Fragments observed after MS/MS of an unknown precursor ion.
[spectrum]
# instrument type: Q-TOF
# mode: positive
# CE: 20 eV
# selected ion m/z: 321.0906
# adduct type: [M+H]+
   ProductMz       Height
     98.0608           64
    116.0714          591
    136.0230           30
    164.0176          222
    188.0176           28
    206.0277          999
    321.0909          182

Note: [M+H]+ assumed; M = 321.0906 - 1.0073 = 320.0833 Da.
Filtering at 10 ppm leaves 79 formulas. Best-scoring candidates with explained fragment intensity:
C15H16N2O4S +0.8 ppm, 100%
C10H17ClN6O2S +3.4 ppm, 99%
C9H17N6O3PS +4.0 ppm, 100%
C12H14F2N2O6 +4.2 ppm, 85%
Candidate C15H16N2O4S preferred (+0.8 ppm, RDBE 9); candidates such as C9H17N6O3PS achieve the same coverage only with more heteroatom kinds.
Assign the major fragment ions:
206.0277 C10H8NO2S+, loss of C5H9NO2
164.0176 C8H6NOS+, loss of C7H11NO3
136.0230 C7H6NS+, loss of C8H11NO4
116.0714 C5H10NO2+, loss of C10H7NO2S
98.0608 C5H8NO+, loss of C10H9NO3S
These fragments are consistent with 1-[2-(3-oxo-3,4-dihydro-2H-1,4-benzothiazin-2-yl)acetyl]pyrrolidine-3-carboxylic acid, C15H16N2O4S (O=C(O)C1CCN(C(=O)CC2Sc3ccccc3NC2=O)C1).
